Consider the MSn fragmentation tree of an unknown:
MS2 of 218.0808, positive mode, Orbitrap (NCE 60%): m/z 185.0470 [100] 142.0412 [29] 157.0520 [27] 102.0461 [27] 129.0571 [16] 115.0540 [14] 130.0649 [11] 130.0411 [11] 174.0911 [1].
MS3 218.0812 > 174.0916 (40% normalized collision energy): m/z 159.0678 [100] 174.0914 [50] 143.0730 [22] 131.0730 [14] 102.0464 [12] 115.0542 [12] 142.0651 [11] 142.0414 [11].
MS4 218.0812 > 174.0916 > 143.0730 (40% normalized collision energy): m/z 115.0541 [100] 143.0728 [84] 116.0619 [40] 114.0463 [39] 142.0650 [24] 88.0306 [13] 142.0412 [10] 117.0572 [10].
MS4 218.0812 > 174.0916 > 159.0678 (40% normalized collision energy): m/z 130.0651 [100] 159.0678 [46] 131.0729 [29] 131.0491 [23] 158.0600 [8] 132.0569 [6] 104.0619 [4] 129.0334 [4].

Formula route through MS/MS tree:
C12H12NO3+ -(CO2)-> C11H12NO+ -(CH3O)-> C10H9N+
C12H12NO3+ -(CO2)-> C11H12NO+ -(CH3)-> C10H9NO+
1. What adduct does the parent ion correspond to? [M+H]+
2. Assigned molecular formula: C12H11NO3
3. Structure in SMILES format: c1[nH]cc(-c2ccccc2OC)c1C(=O)O
